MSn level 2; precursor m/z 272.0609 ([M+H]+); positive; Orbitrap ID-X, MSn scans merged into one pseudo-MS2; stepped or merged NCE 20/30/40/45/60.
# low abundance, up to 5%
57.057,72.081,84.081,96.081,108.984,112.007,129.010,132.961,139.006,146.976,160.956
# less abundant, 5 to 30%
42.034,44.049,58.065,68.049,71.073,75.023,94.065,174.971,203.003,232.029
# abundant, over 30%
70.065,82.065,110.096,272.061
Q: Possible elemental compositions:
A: C7H12F2N3O4P (+1.0 ppm), C9H16ClFNO3P (-1.5 ppm), C13H15Cl2NO (+2.0 ppm), C10H16Cl2FNO2 (-2.2 ppm); 17 CHNOPSFCl formulas within 5 ppm
Q: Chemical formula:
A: C13H15Cl2NO
Q: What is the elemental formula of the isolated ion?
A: C13H16Cl2NO+
Q: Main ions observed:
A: 110.096 C7H12N+; 82.065 C5H8N+; 70.065 C4H8N+; 68.049 C4H6N+; 42.034 C2H4N+
Q: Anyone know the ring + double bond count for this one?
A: 6
Q: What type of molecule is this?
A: Halobenzenes
Q: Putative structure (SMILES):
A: C#CCN(C)CCCOc1ccc(Cl)cc1Cl
Q: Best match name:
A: Clorgiline
